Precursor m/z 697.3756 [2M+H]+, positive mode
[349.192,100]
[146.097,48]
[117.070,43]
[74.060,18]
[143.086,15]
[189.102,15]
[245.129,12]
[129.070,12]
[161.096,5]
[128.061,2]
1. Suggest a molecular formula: C22H24N2O2
2. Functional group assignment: urea, benzene ring
3. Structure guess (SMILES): O=C(NC1CCOC(c2ccccc2)C1)NC1C2Cc3ccccc3C21
4. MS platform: Bruker timsTOF Pro 2
5. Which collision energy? 20/40/60 eV combined
6. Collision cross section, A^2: 281.3
